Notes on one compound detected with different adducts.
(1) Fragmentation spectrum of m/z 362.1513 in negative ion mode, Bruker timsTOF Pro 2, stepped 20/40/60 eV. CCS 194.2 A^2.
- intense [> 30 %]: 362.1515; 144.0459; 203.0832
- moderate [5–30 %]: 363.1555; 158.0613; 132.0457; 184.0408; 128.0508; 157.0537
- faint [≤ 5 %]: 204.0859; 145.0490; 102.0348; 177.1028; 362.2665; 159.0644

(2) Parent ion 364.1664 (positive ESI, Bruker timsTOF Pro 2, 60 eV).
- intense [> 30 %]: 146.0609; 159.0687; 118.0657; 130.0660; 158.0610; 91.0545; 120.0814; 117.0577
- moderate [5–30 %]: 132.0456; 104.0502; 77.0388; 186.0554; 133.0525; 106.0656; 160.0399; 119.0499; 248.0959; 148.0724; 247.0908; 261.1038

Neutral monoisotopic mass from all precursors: 363.1586 from 362.1513 as [M-H]-, 363.1591 from 364.1664 as [M+H]+.
What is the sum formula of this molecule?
C21H21N3O3
Major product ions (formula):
from the [M-H]- precursor, 203.0832 C11H11N2O2-; 184.0408 C11H6NO2-; 158.0613 C10H8NO-; 144.0459 C9H6NO-; 132.0457 C8H6NO-
Output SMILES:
c1cn(CC(=O)Nc2cc(C(=O)NCC)ccc2C)c2ccccc2c1=O
